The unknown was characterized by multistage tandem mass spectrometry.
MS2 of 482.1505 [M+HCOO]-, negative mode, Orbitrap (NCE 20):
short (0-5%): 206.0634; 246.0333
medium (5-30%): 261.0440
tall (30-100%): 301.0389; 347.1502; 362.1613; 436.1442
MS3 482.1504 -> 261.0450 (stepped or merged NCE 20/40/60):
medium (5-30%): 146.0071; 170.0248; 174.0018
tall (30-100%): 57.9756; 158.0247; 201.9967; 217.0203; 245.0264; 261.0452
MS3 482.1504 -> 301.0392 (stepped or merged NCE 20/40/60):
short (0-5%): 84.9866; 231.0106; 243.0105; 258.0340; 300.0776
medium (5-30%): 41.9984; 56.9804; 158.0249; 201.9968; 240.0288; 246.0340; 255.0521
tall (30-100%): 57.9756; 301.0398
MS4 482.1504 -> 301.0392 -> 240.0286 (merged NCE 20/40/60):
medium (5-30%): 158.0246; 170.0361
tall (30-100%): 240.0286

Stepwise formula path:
C23H24N5O5S- -(C12H15NO3)-> C11H9N4O2S-
C23H24N5O5S- -(C10H15NO2)-> C13H9N4O3S-
- Elemental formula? C22H23N5O3S
- Please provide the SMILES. COc1cccc2cc(-c3nnc(SCC(=O)Nc4ccccc4C(C)C)n3N)oc12
